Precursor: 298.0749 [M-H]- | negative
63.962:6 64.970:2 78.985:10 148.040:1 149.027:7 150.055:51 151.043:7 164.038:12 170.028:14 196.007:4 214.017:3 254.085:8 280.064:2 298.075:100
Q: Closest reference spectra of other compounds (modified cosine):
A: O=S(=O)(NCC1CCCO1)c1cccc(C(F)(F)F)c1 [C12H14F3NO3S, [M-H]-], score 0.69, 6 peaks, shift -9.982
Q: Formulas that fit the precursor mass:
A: C16H14ClN3O (-1.2 ppm), C13H17NO5S (-1.9 ppm), C11H14ClF4N3 (+3.1 ppm); 16 CHNOPSFCl formulas within 5 ppm
Q: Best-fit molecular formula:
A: C13H17NO5S
Q: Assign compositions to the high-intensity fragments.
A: 170.028 C7H8NO2S-; 164.038 C5H10NO3S-; 150.055 C8H8NO2-
Q: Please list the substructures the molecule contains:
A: carboxylic acid; sulfonamide; benzene ring
Q: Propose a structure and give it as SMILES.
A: N(Cc1cccc(C(=O)O)c1)S(=O)(=O)CC1CCCO1
Q: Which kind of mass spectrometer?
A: Orbitrap ID-X
Q: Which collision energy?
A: 20% (normalized)
